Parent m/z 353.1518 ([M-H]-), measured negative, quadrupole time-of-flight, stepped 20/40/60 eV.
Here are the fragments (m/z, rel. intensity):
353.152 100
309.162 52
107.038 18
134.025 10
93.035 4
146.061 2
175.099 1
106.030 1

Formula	C20H22N2O4
Smiles	O=C(O)c1cc(NC(=O)C2CCCCN2Cc2ccccc2)ccc1O
